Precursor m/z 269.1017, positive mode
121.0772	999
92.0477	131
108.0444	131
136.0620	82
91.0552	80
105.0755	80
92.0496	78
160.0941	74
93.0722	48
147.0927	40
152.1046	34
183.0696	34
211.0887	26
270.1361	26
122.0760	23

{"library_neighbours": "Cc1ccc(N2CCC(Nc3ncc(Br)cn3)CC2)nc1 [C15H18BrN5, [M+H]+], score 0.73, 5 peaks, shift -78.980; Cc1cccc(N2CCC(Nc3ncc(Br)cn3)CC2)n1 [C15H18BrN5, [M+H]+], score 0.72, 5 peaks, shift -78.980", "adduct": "[M+Na]+", "formula": "C12H14N4O2", "fragments": "147.0927 C9H11N2+; 121.0772 C7H9N2+; 108.0444 C6H6NO+; 92.0477 C4H7NNa+", "smiles": "COC(=O)N1CCC(Nc2ncccc2C#N)C1", "instrument": "Bruker timsTOF Pro 2", "collision_energy": "40 eV", "ccs": "160.8"}
